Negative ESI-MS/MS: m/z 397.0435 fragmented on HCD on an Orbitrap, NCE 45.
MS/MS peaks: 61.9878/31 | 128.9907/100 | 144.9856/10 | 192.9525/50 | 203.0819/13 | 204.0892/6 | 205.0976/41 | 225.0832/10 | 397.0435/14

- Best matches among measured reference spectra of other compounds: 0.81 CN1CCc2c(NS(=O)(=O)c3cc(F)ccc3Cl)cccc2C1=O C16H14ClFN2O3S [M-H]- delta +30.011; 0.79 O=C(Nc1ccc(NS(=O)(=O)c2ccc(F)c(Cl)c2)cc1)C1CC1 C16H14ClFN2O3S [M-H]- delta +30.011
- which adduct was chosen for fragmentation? [M-H]-
- What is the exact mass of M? 398.0503
- Candidate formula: C17H16ClFN2O4S
- Which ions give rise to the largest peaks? 205.0976 C11H13N2O2-; 203.0819 C11H11N2O2-; 128.9907 C6H3ClF-
- Identify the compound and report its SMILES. COCC(=O)N1CCc2c(NS(=O)(=O)c3cc(F)ccc3Cl)cccc21
